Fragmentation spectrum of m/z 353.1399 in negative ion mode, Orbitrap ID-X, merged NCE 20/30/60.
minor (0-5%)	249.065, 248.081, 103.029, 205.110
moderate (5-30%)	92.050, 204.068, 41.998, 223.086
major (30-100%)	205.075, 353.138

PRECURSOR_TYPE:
[M-H]-
Q: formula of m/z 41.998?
CNO-
Elemental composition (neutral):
C22H18N4O
Structural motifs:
amide, benzene ring, pyridine
Give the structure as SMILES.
O=C(NCCc1ccncc1)c1cc(-c2ccccn2)nc2ccccc12
What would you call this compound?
2-(pyridin-2-yl)-N-[2-(pyridin-4-yl)ethyl]quinoline-4-carboxamide
